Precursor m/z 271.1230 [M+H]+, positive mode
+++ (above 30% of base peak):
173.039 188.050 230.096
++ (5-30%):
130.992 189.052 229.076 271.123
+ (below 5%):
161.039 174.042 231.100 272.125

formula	C11H18N4O2S
precursor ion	C11H19N4O2S+
rdbe	5
smiles	CCN(CCC#N)S(=O)(=O)c1cnn(C(C)C)c1
instrument	Bruker timsTOF Pro 2
collision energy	20 eV
